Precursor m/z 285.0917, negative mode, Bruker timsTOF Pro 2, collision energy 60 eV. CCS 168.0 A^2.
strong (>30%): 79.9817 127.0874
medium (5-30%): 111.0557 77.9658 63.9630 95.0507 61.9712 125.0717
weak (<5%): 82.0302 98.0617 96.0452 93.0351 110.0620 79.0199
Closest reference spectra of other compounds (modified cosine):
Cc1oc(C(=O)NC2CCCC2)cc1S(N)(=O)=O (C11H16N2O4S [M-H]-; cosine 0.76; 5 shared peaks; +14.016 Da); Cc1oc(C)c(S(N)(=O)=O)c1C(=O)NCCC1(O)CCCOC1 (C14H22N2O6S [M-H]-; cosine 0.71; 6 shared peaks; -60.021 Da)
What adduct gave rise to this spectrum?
[M-H]-
Determine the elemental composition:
C12H18N2O4S
Detected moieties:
lactam, sulfonamide, furan
Identify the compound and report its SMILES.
Cc1cc(S(=O)(=O)NCC2(C)CCC(=O)N2)c(C)o1
